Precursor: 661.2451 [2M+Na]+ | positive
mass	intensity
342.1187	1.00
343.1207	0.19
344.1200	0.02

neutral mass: 319.1281
formula: C14H17N5O4
precursor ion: C28H34N10NaO8+
instrument: Bruker timsTOF Pro 2
collision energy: 20/40/60 eV combined
ccs: 253.4
